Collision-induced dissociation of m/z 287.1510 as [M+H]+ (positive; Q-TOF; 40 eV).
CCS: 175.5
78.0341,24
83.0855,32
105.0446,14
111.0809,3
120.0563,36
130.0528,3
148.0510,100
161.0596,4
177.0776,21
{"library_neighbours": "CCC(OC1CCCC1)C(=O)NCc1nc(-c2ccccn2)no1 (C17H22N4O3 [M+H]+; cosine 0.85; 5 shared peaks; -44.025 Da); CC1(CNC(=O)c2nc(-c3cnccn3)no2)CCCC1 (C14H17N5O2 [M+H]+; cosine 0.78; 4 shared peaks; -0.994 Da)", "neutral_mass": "286.1430", "formula": "C15H18N4O2", "fragments": "177.0776 C8H9N4O+; 148.0510 C7H6N3O+; 120.0563 C6H6N3+; 83.0855 C6H11+; 78.0341 C5H4N+", "smiles": "CC1(C)CC(C(=O)NCc2nc(-c3ccccn3)no2)C1"}
